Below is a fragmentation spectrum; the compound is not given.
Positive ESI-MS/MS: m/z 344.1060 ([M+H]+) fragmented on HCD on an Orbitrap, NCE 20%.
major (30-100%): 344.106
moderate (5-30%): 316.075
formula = C17H17N3O3S
groups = ester; methoxy; aniline nitrogen; benzene ring; thiophene; pyrimidine
smiles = CCOC(=O)c1sc2ncnc(Nc3ccccc3OC)c2c1C
